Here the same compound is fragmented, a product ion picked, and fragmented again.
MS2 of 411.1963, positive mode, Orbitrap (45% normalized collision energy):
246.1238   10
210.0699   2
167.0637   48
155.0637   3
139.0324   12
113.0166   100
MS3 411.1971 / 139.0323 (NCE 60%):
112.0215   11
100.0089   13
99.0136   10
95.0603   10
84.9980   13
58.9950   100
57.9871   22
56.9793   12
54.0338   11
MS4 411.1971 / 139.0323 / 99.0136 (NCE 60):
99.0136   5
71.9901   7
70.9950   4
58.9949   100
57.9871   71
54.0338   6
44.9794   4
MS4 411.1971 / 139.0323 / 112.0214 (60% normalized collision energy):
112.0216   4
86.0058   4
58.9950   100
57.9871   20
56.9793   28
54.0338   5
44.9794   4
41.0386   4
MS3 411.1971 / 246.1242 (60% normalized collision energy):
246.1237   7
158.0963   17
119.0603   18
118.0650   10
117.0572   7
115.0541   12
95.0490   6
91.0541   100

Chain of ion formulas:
C21H27N6OS+, minus C15H20N4O gives C6H7N2S+, minus C2H2N gives C4H5NS+
C21H27N6OS+, minus C15H20N4O gives C6H7N2S+, minus CHN gives C5H6NS+
ADDUCT: [M+H]+
FORMULA: C21H26N6OS
SMILES: n1(-c2ccccc2C(C)C)nc(C(=O)NC2CCN(c3nccs3)CC2)nc1C
